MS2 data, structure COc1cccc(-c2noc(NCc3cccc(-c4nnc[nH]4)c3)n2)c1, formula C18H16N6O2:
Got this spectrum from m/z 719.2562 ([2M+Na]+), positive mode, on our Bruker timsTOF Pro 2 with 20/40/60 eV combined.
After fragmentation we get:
[
peak 113.0594 / 41
peak 223.0619 / 49
peak 371.1227 / 999 = C18H16N6NaO2+
]
Ion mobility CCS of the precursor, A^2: 248.0
